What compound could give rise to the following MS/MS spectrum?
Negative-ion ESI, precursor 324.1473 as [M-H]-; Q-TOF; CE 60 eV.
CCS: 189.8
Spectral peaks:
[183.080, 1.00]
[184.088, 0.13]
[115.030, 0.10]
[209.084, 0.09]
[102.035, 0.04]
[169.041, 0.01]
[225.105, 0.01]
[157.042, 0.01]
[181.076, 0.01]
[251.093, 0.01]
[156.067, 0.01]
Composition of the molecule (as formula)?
C17H19N5O2
Proposed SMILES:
NC(=O)C1CCCN1C(=O)c1ccc(-c2nc(C3CC3)n[nH]2)cc1
